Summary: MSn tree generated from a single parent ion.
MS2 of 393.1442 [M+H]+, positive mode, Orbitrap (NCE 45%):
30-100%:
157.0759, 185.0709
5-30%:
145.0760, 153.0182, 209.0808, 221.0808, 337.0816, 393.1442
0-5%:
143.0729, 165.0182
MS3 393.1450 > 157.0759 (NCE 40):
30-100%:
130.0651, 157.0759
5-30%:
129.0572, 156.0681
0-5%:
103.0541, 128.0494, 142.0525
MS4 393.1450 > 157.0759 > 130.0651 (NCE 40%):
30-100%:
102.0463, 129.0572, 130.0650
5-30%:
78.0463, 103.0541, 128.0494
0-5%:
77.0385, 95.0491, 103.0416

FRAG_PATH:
C22H21N2O5+ -(C12H12O5)-> C10H9N2+ -(CHN)-> C9H8N+
Predicted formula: C22H20N2O5. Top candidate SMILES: CC1(C)CC(=O)c2c(O)cc(OCC(=O)Nc3cccc4ncccc34)cc2O1.
